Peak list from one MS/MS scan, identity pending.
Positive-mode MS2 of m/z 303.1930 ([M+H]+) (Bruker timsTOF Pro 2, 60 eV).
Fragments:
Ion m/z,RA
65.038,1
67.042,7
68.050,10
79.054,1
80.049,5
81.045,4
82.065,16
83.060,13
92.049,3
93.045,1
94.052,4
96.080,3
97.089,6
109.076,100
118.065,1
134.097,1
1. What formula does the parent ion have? C15H23N6O+
2. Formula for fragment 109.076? C6H9N2+
3. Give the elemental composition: C15H22N6O
4. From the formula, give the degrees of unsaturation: 8
5. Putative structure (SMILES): Cn1cc(CCN2CCCC(c3cc(C(N)=O)[nH]n3)C2)cn1
